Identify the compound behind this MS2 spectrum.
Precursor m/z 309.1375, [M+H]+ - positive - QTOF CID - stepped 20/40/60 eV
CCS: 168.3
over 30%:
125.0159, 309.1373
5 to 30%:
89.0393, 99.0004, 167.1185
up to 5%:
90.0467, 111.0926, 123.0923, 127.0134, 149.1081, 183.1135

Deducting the [M+H]+ adduct from the precursor gives 309.1375 - 1.0073 = 308.1302 Da.
Mass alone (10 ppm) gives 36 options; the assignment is C16H21ClN2O2, error +3.5 ppm, RDBE 7.
Fragment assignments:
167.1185 C9H15N2O+, loss of C7H7ClO
125.0159 C7H6Cl+, loss of C9H16N2O2; chlorobenzyl
123.0923 C7H11N2+, loss of C9H11ClO2
90.0467 C7H6+, loss of C9H16ClN2O2
89.0393 C7H5+, loss of C9H17ClN2O2
The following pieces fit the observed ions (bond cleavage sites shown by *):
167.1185 *CC(O)Cn1nc(C)c(C)c1C
125.0159 *Cc1ccccc1Cl
123.0923 *Cn1nc(C)c(C)c1C
90.0467 *Cc1ccccc1*
Match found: C16H21ClN2O2 / Cc1nn(CC(O)COCc2ccccc2Cl)c(C)c1C
